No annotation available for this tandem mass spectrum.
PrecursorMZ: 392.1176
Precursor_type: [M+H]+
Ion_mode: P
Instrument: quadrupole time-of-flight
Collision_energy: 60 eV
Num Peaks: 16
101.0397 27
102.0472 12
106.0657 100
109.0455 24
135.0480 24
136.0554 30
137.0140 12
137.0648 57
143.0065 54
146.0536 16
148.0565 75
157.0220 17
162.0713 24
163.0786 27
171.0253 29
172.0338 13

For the [M+H]+ case the neutral comes to 392.1176 - 1.0073 = 391.1103 Da.
Accurate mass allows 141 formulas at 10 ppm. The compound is C19H19ClFN3O3 (+1.1 ppm, 11 rings plus double bonds).
Peak-by-peak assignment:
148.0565 C9H7FN+, loss of C10H13ClN2O3
143.0065 C7H5ClF+, loss of C12H15N3O3
137.0648 C8H8FN+, loss of C11H12ClN2O3
136.0554 C8H7FN+, loss of C11H13ClN2O3
109.0455 C7H6F+, loss of C12H14ClN3O3; fluorobenzyl
The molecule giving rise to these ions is NC(=O)c1ccc(CNC(=O)N2CCOC(c3ccc(F)c(Cl)c3)C2)cc1 (C19H19ClFN3O3).
